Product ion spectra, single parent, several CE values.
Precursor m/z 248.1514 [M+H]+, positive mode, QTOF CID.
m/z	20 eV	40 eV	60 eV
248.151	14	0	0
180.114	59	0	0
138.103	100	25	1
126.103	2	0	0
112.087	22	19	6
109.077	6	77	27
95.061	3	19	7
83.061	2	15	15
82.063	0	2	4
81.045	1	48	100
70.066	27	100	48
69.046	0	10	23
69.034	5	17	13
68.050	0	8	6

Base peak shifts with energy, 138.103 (C7H12N3+) first, then 81.045 (C4H5N2+) at the top of the ramp.
1. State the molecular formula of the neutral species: C12H17N5O
2. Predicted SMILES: c1ccn(CC(C)NCc2noc(C3CC3)n2)n1
3. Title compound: [(5-cyclopropyl-1,2,4-oxadiazol-3-yl)methyl][1-(1H-pyrazol-1-yl)propan-2-yl]amine
